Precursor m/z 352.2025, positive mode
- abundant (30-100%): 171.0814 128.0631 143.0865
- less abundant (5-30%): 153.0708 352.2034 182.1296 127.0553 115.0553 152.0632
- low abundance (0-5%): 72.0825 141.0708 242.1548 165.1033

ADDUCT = [M+H]+
NEUTRAL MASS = 351.1947
FORMULA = C21H25N3O2
SMILES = CC(C)C(NC(=O)C1CC12CCc1ccccc12)c1nc(C2CC2)no1
INSTRUMENT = Bruker timsTOF Pro 2
COLLISION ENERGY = 20/40/60 eV combined
CCS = 191.0
